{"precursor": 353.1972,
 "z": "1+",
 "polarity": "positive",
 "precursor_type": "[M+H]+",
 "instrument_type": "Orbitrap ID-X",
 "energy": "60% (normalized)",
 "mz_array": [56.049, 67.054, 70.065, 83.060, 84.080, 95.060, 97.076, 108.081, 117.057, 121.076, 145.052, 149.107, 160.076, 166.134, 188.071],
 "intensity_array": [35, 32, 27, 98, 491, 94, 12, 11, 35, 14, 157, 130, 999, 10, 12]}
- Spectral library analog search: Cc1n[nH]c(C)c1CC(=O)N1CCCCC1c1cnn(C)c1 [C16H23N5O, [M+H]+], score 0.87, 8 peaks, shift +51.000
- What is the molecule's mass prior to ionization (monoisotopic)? 352.1899
- Identify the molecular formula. C20H24N4O2
- Fragment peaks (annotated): 160.076 C10H10NO+; 149.107 C9H13N2+; 145.052 C9H7NO+; 84.080 C5H10N+; 83.060 C4H7N2+
- Motif-indicating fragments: 84.080 = tetrahydropyridinium (piperidine type)
- Substructures: amide; methoxy; benzene ring; indole; piperidine; pyrazole
- Suggested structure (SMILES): COc1ccc2[nH]cc(CC(=O)N3CCCCC3c3ccnn3C)c2c1
